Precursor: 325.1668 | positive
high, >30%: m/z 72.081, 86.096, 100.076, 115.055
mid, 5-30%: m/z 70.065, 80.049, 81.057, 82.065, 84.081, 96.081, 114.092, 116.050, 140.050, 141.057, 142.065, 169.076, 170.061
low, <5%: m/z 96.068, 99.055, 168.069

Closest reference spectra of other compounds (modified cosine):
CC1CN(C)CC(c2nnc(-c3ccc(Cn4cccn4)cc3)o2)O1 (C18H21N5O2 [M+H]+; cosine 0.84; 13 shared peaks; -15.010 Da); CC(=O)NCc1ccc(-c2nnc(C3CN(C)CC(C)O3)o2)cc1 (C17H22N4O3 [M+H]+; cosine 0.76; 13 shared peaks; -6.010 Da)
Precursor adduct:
[M+H]+
Candidate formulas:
C18H20N4O2 (+2.8 ppm), C10H24N6O4S (+4.8 ppm), C10H25ClN8S (-5.0 ppm); 33 CHNOPSFCl formulas within 10 ppm
Which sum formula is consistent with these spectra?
C18H20N4O2
Informative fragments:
100.076 = methylene-morpholinium
Please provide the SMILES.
CC1CN(C)CC(c2nnc(-c3ccc(C4(C#N)CC4)cc3)o2)O1
Instrument:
Bruker timsTOF Pro 2
Energy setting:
60 eV
Collision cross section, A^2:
196.0
